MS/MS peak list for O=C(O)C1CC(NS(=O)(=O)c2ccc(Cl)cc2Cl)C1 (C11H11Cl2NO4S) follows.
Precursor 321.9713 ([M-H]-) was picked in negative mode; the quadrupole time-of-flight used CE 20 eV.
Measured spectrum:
223.934: 100 <C6H4Cl2NO2S-> / 208.923: 17 <C6H3Cl2O2S-> / 144.960: 11 <C4HO4S-> / 321.971: 10 <C11H10Cl2NO4S-> / 182.019: 7 /
277.981: 5 <C10H10Cl2NO2S->
CCS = 172.8
